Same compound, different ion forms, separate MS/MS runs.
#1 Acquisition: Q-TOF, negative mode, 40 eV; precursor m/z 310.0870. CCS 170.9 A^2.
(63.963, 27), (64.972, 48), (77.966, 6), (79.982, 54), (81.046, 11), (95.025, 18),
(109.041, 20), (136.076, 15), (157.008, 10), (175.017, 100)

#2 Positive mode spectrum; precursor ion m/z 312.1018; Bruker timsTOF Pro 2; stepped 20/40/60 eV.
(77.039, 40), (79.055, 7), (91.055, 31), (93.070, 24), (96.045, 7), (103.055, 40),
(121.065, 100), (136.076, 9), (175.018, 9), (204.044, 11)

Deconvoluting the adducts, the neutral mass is 311.0943 from 310.0870 as [M-H]-, 311.0945 from 312.1018 as [M+H]+.
FORMULA	C13H17N3O4S
FRAGMENTS	from the [M-H]- precursor, 175.017 C5H7N2O3S-, 109.041 C5H5N2O-, 79.982 H2NO2S-, 64.972 HO2S-, 63.963 O2S-
NAME	2-(furan-2-yl)-N-[(3-methyl-1,2-oxazol-5-yl)methyl]pyrrolidine-1-sulfonamide
SMILES	Cc1cc(CNS(=O)(=O)N2CCCC2c2ccco2)on1
